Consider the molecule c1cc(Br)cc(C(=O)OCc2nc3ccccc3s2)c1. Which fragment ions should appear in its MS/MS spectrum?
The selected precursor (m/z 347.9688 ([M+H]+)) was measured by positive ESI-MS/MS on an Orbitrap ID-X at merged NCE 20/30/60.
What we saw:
44.9791 13
104.0489 7
148.0211 100 C8H6NS+
182.9438 6 C7H4BrO+
183.0663 3
347.9688 4 C15H11BrNO2S+
